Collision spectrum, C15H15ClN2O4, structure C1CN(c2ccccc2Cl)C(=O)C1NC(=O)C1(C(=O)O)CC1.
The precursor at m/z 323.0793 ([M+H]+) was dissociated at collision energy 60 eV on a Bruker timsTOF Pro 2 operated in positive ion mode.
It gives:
  77.039	11 (C6H5+)
  95.013	8 (C5H3O2+)
  104.050	5 (C7H6N+)
  105.058	4 (C7H7N+)
  111.000	13 (C6H4Cl+)
  113.024	2 (C5H5O3+)
  117.057	2 (C8H7N+)
  125.017	3 (C7H6Cl+)
  130.066	24 (C9H8N+)
  131.073	8 (C9H9N+)
  138.011	31 (C7H5ClN+)
  140.027	100 (C7H7ClN+)
  166.045	3
  194.036	4 (C10H9ClNO+)
